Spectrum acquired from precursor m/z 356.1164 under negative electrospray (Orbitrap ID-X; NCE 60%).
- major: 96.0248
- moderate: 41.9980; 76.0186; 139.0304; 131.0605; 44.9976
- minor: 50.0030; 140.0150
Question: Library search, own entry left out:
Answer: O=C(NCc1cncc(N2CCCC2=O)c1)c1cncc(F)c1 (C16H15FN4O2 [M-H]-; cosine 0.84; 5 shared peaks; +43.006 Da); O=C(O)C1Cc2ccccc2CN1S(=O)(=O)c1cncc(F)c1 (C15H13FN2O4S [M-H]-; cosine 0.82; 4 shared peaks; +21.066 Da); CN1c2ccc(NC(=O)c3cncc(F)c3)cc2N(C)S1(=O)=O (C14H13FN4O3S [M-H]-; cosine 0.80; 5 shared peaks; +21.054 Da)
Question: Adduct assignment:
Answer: [M+HCOO]-
Question: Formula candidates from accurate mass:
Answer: C16H14FN5O (-0.1 ppm), C13H23F2NOS2 (-2.3 ppm), C19H13N5 (+3.5 ppm), C13H15F2N5O2 (-3.8 ppm); 17 CHNOPSFCl formulas within 5 ppm
Question: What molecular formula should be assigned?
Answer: C16H14FN5O
Question: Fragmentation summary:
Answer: 96.0248 C5H3FN-, 76.0186 C5H2N-, 41.9980 CNO-
Question: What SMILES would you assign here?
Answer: n1cc(-c2ncccc2CNC(=O)c2cncc(F)c2)cn1C
